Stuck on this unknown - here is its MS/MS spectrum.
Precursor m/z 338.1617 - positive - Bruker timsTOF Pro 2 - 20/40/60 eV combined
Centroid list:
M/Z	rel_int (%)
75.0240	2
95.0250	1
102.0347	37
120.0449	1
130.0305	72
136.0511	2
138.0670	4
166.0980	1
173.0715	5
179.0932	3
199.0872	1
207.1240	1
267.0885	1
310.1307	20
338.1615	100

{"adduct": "[M+H]+", "neutral_losses": "C2H4 (ethylene) to 310.1307", "formula": "C18H19N5O2", "smiles": "CCOc1ccnc(N2CCN(C(=O)c3cccc(C#N)c3)CC2)n1"}
